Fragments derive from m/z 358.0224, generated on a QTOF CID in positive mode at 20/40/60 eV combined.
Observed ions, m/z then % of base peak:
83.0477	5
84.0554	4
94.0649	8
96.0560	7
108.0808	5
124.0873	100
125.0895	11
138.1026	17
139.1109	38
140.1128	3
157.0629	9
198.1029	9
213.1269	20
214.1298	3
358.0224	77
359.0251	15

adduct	[M+H]+
neutral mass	357.0147
precursor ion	C13H17BrN3O2S+
fragments	138.1026 C7H12N3+, 124.0873 C6H10N3+, 108.0808 C7H10N+, 94.0649 C6H8N+, 84.0554 C3H6N3+
formula	C13H16BrN3O2S
rdbe	7
groups	aniline nitrogen; sulfonamide; benzene ring; pyrazole; aryl bromide
smiles	c1cc(Br)ccc1S(=O)(=O)Nc1cc(C(C)(C)C)n[nH]1
